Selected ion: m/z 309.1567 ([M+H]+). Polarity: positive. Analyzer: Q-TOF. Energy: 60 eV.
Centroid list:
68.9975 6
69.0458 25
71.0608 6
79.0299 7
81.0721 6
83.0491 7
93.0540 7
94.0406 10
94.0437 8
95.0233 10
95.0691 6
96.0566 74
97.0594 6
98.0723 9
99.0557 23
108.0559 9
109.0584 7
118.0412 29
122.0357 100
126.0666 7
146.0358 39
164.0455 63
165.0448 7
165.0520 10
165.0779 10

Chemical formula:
C14H20N4O4
Putative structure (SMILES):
N(C(=O)C(C(=O)O)C1CCCC1)c1cnn(CC(=O)NC)c1
